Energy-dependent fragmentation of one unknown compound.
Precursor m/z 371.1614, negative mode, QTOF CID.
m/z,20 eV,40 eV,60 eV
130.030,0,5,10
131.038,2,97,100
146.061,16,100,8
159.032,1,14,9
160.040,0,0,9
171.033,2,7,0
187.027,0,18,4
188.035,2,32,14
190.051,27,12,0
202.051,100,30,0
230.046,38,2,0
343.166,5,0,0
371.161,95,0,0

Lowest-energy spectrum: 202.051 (C11H8NO3-) on top. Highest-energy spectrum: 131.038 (C8H5NO-) on top.
Q: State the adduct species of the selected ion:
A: [M-H]-
Q: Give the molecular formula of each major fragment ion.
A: 230.046 C12H8NO4-; 202.051 C11H8NO3-; 190.051 C10H8NO3-; 188.035 C10H6NO3-; 187.027 C10H5NO3-; 159.032 C9H5NO2-; 146.061 C9H8NO-; 131.038 C8H5NO-
Q: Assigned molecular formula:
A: C20H24N2O5
Q: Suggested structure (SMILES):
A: COc1ccc2cc(C(=O)OCC(=O)N3CCOC4CCCCC43)[nH]c2c1
